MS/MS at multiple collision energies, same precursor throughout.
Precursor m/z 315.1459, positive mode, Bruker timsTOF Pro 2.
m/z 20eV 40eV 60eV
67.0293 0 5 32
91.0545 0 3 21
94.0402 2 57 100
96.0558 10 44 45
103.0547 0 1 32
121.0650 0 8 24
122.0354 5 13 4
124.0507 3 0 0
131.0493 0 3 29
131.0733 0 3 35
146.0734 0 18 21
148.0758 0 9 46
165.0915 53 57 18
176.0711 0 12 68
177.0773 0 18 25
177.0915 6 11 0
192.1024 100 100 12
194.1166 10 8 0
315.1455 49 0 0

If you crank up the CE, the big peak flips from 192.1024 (C11H14NO2+) to 94.0402 (C4H4N3+).
Q: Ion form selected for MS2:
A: [M+H]+
Q: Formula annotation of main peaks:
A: 194.1166 C11H16NO2+, 192.1024 C11H14NO2+, 177.0915 C11H13O2+, 176.0711 C10H10NO2+, 165.0915 C10H13O2+, 148.0758 C9H10NO+, 146.0734 C8H8N3+, 131.0733 C9H9N+
Q: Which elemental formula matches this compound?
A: C16H18N4O3
Q: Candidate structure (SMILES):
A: COc1cc2c(cc1OC)CN(C(=O)c1nccnc1N)CC2
